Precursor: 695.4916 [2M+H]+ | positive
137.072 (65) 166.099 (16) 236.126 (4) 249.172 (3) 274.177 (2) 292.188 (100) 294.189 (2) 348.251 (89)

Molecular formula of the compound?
C17H29N7O
Precursor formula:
C34H59N14O2+
Give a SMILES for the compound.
CCCCn1nnnc1CNC(=O)c1cc(C(C)C)n(C(C)(C)C)n1
Instrument:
Bruker timsTOF Pro 2
CE:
20/40/60 eV combined
Collision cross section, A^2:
266.9
